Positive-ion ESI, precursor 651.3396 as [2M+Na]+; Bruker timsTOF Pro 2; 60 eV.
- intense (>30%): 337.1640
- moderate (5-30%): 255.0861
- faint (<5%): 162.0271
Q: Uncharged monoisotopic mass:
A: 314.1743
Q: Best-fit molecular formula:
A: C17H22N4O2
Q: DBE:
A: 9
Q: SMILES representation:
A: Cn1cnn(CC(=O)N(c2ccccc2)C2CCCCC2)c1=O
Q: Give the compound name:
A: N-cyclohexyl-2-(4-methyl-5-oxo-4,5-dihydro-1H-1,2,4-triazol-1-yl)-N-phenylacetamide
